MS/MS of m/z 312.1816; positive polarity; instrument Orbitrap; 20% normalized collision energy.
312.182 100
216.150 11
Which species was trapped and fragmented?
[M+H]+
Candidate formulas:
C17H21N5O (-0.9 ppm), C9H23ClFN9 (-1.8 ppm), C12H21F4N5 (+3.3 ppm), C14H27F2NO2S (+4.1 ppm), C14H22FN5O2 (-4.6 ppm); 10 CHNOPSFCl formulas within 5 ppm
Determine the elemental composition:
C17H21N5O
Annotated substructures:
piperidine; pyrimidine
Which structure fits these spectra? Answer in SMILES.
c1cnc(OCC2CCN(c3ccnc(C4CC4)n3)CC2)cn1
